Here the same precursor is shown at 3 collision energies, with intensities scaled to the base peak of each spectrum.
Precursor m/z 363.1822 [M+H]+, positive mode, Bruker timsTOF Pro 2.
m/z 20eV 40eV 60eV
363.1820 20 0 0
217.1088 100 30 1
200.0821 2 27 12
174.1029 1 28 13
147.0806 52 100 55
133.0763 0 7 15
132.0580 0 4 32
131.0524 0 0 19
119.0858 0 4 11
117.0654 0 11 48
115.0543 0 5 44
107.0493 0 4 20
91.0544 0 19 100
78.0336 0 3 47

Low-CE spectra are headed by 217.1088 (C11H13N4O+); high-CE spectra are headed by 91.0544 (C7H7+).
- Which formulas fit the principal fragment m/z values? 217.1088 C11H13N4O+; 200.0821 C11H10N3O+; 174.1029 C10H12N3+; 147.0806 C10H11O+; 119.0858 C9H11+; 115.0543 C9H7+; 107.0493 C7H7O+; 91.0544 C7H7+
- From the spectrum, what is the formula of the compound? C21H22N4O2
- Suggested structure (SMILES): O(C)c1cccc2c1CCC2NC(=O)c1cnn(-c2ccccn2)c1CC
